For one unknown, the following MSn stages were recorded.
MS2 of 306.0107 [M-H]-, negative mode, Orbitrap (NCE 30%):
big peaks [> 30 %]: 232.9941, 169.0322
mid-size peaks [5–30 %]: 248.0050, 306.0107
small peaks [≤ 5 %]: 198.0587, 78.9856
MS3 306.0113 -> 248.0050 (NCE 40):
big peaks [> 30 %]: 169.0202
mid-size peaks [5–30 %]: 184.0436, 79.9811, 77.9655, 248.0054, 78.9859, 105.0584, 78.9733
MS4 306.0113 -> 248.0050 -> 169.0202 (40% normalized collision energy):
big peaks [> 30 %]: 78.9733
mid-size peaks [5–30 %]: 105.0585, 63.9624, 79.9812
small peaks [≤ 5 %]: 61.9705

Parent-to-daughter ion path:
C10H12NO6S2- -(C2H2O2)-> C8H10NO4S2- -(CH3O2S)-> C7H7NO2S-
{"formula": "C10H13NO6S2", "smiles": "O=C(O)CNS(=O)(=O)c1cc(S(C)(=O)=O)ccc1C"}
